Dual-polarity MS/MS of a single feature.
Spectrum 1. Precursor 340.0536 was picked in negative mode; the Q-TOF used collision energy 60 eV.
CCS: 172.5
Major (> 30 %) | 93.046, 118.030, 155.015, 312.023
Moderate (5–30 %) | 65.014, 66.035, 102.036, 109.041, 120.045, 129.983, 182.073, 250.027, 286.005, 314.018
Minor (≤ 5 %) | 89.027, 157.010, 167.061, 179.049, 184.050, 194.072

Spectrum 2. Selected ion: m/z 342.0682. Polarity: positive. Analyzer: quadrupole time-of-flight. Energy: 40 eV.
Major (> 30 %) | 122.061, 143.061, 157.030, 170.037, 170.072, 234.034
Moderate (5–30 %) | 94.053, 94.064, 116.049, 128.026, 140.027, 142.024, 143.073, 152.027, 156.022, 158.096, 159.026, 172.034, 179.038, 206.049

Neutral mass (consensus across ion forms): 341.0609 from 340.0536 as [M-H]-, 341.0609 from 342.0682 as [M+H]+
- Molecular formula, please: C14H16ClN3O3S
- Which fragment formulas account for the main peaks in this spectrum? from the [M-H]- precursor, 312.023 C12H11ClN3O3S-; 118.030 C7H4NO-; 102.036 C7H4N-; 93.046 C5H5N2-; 65.014 C3HN2-
- Name: N-[2-chloro-3-(hydroxymethyl)phenyl]-1-cyclobutyl-1H-pyrazole-5-sulfonamide
- Structure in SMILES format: O=S(=O)(Nc1cccc(CO)c1Cl)c1ccnn1C1CCC1
